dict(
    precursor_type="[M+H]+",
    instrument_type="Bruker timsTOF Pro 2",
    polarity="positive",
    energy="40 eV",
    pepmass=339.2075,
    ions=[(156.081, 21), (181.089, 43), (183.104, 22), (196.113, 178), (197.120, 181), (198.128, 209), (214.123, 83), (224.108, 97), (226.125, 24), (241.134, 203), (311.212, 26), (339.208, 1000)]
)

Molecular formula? C21H26N2O2. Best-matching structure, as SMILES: Cc1cc(C)c2nc(C3CC3)cc(C(=O)NCC3CCOCC3)c2c1. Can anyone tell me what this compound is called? 2-cyclopropyl-6,8-dimethyl-N-[(oxan-4-yl)methyl]quinoline-4-carboxamide.
